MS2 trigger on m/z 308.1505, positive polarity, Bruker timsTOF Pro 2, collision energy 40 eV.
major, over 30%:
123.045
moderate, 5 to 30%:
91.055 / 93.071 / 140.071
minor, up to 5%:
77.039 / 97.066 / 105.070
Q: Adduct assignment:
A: [M+H]+
Q: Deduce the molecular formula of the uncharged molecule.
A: C16H21NO5
Q: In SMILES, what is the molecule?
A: Cc1coc(C)c1C(=O)NC1CCOC2(C1)CC(C(=O)O)C2
